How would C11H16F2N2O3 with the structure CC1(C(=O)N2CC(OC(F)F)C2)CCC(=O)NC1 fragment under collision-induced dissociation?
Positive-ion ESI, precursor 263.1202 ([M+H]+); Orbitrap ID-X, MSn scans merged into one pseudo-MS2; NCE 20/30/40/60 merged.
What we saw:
55.0177 51 C3H3O+
56.0130 16 C2H2NO+
56.0494 7 C3H6N+
69.0333 5 C4H5O+
69.0697 14 C5H9+
84.0806 10 C5H10N+
112.0756 100 C6H10NO+
124.0567 10 C4H8F2NO+
195.1127 6 C10H15N2O2+
206.0988 18 C9H14F2NO2+
234.0938 45 C10H14F2NO3+
263.1201 48 C11H17F2N2O3+
